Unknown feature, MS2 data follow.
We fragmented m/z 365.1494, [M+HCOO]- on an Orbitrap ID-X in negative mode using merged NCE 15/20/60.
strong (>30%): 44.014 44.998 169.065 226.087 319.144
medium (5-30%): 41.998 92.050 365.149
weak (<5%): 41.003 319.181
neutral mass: 320.1525
precursor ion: C21H21N2O4-
fragments: 319.144 C20H19N2O2-; 226.087 C14H12NO2-; 169.065 C12H9O-
neutral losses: CH2O2 (formic acid from the adduct) to 319.144
diagnostic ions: 41.998 = cyanate
formula: C20H20N2O2
rdbe: 12
groups: alcohol; urea; benzene ring
smiles: O=C(NCCC(O)c1cccc2ccccc12)Nc1ccccc1
